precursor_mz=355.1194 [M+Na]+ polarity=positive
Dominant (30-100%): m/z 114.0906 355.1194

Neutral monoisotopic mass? 332.1307. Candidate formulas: C12H25FO7S (-1.0 ppm), C16H20N4O2S (-1.6 ppm), C16H26ClO3P (-1.9 ppm), C11H23F3N4S2 (-4.3 ppm), C15H25Cl2F3 (+4.9 ppm); 30 CHNOPSFCl formulas within 5 ppm. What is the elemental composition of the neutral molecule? C16H20N4O2S. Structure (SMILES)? Cc1cccn2c(=O)nc(SCC(=O)NC3CCCCC3)nc12. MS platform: Orbitrap ID-X. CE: 20% (normalized).
